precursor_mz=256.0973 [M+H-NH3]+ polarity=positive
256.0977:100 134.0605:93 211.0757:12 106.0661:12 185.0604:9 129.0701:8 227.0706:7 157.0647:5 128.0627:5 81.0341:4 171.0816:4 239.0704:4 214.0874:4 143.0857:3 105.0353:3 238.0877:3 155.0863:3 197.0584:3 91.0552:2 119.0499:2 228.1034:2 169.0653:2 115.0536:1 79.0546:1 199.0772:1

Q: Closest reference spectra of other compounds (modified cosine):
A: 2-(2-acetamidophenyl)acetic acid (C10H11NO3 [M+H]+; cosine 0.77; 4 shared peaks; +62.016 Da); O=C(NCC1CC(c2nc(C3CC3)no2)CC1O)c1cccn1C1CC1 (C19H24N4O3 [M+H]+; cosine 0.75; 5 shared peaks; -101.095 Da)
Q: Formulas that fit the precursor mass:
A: C15H16N2O3 (+1.8 ppm), C12H17FN2O4 (-2.4 ppm), C7H21ClN6OS (-7.5 ppm), C10H22FO5P (-8.5 ppm); 28 CHNOPSFCl formulas within 10 ppm
Q: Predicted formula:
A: C15H16N2O3
Q: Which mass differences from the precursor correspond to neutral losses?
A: H3N (ammonia) to 239.0704, CH3NO (formamide (or NH3 + CO)) to 211.0757
Q: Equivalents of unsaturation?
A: 9
Q: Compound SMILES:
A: NC(=O)c1cccc(CNC(=O)CCc2ccco2)c1
Q: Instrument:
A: Bruker timsTOF Pro 2
Q: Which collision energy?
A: 20 eV
Q: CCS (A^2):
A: 164.3
